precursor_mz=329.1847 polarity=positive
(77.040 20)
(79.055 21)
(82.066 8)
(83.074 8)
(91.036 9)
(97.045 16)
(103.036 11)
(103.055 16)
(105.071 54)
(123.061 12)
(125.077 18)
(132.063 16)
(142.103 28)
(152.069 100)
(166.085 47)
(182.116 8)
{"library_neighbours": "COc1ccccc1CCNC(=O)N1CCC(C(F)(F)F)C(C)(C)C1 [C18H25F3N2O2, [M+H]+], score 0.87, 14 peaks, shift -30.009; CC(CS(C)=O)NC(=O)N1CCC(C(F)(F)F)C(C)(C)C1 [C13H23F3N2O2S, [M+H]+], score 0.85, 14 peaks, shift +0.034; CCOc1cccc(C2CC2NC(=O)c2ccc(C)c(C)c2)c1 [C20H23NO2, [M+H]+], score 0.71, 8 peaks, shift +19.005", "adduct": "[M+H]+", "formula": "C17H23F3N2O", "fragments": "166.085 C7H11F3N+, 152.069 C6H9F3N+, 142.103 C8H13FN+", "rdbe": "6", "smiles": "CC1(C)CN(C(=O)NCCc2ccccc2)CCC1C(F)(F)F", "name": "3,3-dimethyl-N-(2-phenylethyl)-4-(trifluoromethyl)piperidine-1-carboxamide", "instrument": "Bruker timsTOF Pro 2", "collision_energy": "60 eV", "ccs": "170.6"}
